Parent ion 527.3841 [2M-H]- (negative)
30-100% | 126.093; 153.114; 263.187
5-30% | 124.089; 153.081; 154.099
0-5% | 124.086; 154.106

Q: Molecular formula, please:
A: C14H24N4O
Q: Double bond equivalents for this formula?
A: 5
Q: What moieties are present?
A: amide
Q: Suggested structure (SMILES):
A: CC(C)(C)c1nc(CNC(=O)CCC2CCC2)n[nH]1
Q: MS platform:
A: Bruker timsTOF Pro 2
Q: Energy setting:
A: 60 eV
Q: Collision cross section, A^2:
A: 248.2
